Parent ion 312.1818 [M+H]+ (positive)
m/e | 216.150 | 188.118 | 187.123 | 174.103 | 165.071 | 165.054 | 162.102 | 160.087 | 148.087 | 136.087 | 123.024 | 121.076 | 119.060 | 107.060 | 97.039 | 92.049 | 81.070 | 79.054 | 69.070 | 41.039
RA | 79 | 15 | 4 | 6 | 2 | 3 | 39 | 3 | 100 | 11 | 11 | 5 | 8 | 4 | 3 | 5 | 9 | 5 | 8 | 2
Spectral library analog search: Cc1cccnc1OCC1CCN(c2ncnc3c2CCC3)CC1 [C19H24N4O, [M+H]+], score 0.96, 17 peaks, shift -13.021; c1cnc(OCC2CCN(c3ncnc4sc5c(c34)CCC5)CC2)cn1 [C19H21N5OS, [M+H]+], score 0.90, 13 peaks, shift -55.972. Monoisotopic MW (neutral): 311.1746. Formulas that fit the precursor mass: C17H21N5O (-0.3 ppm), C9H23ClFN9 (-1.2 ppm), C14H30FNOS2 (-2.4 ppm), C14H27F2NO2S (+4.7 ppm); 10 CHNOPSFCl formulas within 5 ppm. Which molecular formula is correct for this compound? C17H21N5O. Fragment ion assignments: 216.150 C13H18N3+; 162.102 C9H12N3+; 148.087 C8H10N3+. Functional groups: piperidine; pyrimidine. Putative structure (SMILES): O=c1ccncn1CC1CCN(c2ncnc3c2CCC3)CC1. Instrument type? Orbitrap ID-X. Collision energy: 60% (normalized).
